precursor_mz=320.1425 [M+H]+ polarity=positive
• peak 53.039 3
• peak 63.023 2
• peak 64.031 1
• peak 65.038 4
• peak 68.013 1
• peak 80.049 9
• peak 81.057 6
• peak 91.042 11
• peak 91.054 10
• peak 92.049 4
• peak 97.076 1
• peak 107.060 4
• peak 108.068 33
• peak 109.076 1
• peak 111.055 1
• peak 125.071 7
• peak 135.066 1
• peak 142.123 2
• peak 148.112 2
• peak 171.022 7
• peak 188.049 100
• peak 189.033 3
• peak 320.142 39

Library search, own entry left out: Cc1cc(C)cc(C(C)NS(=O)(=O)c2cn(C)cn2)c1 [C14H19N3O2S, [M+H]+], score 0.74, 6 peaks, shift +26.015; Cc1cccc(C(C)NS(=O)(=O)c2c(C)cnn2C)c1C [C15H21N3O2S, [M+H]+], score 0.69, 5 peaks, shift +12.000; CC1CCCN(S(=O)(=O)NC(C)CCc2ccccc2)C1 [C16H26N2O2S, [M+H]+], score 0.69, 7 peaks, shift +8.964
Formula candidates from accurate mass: C16H21N3O2S (-0.7 ppm), C14H15F2N7 (-1.5 ppm), C16H18F5N (-2.2 ppm), C13H19F2N3O4 (+2.7 ppm), C9H21N9S2 (-2.9 ppm); 22 CHNOPSFCl formulas within 5 ppm
Molecular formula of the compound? C16H21N3O2S
What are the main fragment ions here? 188.049 C6H10N3O2S+; 108.068 C6H8N2+; 91.042 C6H5N+
Which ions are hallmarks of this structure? 91.054 = benzyl/tropylium
Molecular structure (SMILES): Cc1cc(S(=O)(=O)NC(C)CCc2ccccc2)cnc1N
MS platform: Orbitrap ID-X, MSn scans merged into one pseudo-MS2
Collision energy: NCE 20/40/45/60 merged
